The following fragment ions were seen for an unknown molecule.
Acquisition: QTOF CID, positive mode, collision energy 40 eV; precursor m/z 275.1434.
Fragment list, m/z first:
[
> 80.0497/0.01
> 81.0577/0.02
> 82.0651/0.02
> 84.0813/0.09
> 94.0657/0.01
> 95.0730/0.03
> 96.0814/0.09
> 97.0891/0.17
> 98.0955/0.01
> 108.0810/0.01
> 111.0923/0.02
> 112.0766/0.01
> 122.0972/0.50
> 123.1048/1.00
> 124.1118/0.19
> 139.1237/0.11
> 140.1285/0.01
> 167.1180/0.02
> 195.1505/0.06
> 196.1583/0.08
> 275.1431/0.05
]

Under [M+H]+, neutral M equals 275.1434 - 1.0073 = 274.1361 Da.
18 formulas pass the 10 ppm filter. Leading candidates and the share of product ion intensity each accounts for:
C10H16F2N6O +2.8 ppm, 86%
C12H22N2O3S +3.7 ppm, 91%
C13H15FN6 +6.9 ppm, 85%
Peak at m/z 196.1583: consistent with C11H20N2O+ from C12H22N2O3S, impossible for C10H16F2N6O.
Highest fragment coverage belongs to C12H22N2O3S, which deviates by +3.7 ppm and has RDBE 3.
Fragment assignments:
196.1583 C11H20N2O+, loss of CH3O2S
139.1237 C8H15N2+, loss of C4H8O3S
123.1048 C8H13N+, loss of C4H10NO3S
122.0972 C8H12N+, loss of C4H11NO3S
97.0891 C6H11N+, loss of C6H12NO3S
96.0814 C6H10N+, loss of C6H13NO3S
84.0813 C5H10N+, loss of C7H13NO3S; tetrahydropyridinium (piperidine type)
Fragment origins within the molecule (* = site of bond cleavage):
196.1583 *C(C)C(=O)NC1CCN2CCCCC12
139.1237 *NC1CCN2CCCCC12
123.1048 *C1CCN2CCCCC12
122.0972 *C1CCN2CCCCC12
It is 2-methanesulfonyl-N-(octahydroindolizin-1-yl)propanamide, C12H22N2O3S; SMILES string CC(C(=O)NC1CCN2CCCCC12)S(C)(=O)=O.
